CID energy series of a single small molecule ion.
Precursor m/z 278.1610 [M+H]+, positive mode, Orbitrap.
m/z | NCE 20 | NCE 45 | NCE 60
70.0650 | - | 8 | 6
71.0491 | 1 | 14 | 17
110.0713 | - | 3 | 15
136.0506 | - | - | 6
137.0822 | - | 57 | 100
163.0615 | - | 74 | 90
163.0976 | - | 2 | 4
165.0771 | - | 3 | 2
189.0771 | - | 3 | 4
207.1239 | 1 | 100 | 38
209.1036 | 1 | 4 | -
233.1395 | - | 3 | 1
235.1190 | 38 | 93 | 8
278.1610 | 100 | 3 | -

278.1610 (C13H20N5O2+) dominates at low energy and 137.0822 (C6H9N4+) at high energy.
{"fragments": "235.1190 C11H15N4O2+; 207.1239 C10H15N4O+; 163.0615 C7H7N4O+; 137.0822 C6H9N4+; 71.0491 C4H7O+", "formula": "C13H19N5O2", "smiles": "O=C(Nc1cnc(N2CCNCC2)nc1)C1CCCO1"}
